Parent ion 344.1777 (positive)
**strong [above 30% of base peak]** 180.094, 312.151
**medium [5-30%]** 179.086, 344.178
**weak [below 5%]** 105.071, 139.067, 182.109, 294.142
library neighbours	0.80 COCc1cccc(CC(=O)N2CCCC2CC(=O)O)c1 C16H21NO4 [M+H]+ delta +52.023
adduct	[M+H]+
neutral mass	343.1696
candidate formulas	C19H22FN3O2 (+2.4 ppm), C17H27FNO3P (-2.4 ppm), C19H25N3OS (-4.1 ppm), C22H21N3O (+5.7 ppm), C10H26ClN7O4 (-8.9 ppm); 44 CHNOPSFCl formulas within 10 ppm
formula	C19H22FN3O2
smiles	COCc1cccc(CC(=O)N2CCN(c3ncccc3F)CC2)c1
name	1-[4-(3-fluoropyridin-2-yl)piperazin-1-yl]-2-[3-(methoxymethyl)phenyl]ethan-1-one
instrument	Bruker timsTOF Pro 2
collision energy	20 eV
ccs	169.1
